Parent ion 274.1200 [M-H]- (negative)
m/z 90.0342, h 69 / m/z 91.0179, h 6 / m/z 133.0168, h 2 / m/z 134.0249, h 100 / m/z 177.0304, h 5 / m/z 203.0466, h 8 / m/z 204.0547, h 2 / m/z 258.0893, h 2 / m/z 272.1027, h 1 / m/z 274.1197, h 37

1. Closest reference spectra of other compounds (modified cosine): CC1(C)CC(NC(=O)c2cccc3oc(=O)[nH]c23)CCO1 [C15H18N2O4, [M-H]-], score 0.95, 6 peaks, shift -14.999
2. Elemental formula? C14H17N3O3
3. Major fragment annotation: 203.0466 C10H7N2O3-, 177.0304 C8H5N2O3-, 134.0249 C7H4NO2-, 90.0342 C6H4N-
4. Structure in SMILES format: C1CC(NC(=O)c2cccc3oc(=O)[nH]c23)CCN1C
5. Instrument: Bruker timsTOF Pro 2
6. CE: 40 eV
7. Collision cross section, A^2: 165.6
